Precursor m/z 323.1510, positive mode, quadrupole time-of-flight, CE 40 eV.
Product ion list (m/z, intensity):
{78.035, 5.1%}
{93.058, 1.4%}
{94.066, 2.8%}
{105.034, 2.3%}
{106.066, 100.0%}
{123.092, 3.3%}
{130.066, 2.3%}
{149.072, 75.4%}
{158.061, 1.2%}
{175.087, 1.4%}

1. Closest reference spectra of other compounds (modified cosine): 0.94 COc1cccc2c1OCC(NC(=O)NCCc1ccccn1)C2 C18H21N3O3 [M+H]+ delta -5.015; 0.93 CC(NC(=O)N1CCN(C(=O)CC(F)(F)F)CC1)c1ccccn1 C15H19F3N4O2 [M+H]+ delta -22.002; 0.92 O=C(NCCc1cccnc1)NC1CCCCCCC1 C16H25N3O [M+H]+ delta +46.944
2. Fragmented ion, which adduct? [M+H]+
3. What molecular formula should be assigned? C18H18N4O2
4. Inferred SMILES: c1cccc(CCNC(=O)NCc2cc(-c3ccccc3)on2)n1
